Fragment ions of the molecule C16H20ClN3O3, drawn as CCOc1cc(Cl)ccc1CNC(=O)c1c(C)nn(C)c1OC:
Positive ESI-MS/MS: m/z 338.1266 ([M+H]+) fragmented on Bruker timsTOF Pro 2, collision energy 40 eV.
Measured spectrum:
153.0664:100[C7H9N2O2+] 127.0871:69[C6H11N2O+] 141.0106:57[C7H6ClO+] 169.0419:46[C9H10ClO+] 125.0154:38[C7H6Cl+] 138.0429:36 139.0504:35[C6H7N2O2+] 105.0701:32[C8H9+] 156.0217:27[C7H7ClNO+] 112.0634:24[C5H8N2O+] 125.0712:21[C6H9N2O+] 134.0726:18 155.0262:17[C8H8ClO+] 133.0652:14[C9H9O+]
Collision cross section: 182.8
